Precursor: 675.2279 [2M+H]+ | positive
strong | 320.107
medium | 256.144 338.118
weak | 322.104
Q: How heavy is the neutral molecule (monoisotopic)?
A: 337.1096
Q: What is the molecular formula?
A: C15H19N3O4S
Q: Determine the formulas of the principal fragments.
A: 320.107 C15H18N3O3S+
Q: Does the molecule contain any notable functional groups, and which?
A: carboxylic acid; aniline nitrogen; sulfonamide; benzene ring; imidazole
Q: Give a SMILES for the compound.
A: Cc1cc(C)c(C(=O)O)c(NS(=O)(=O)c2cn(C(C)C)cn2)c1
Q: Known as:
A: 2,4-dimethyl-6-[1-(propan-2-yl)-1H-imidazole-4-sulfonamido]benzoic acid
Q: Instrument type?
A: Bruker timsTOF Pro 2
Q: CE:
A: 40 eV
Q: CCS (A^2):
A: 243.2
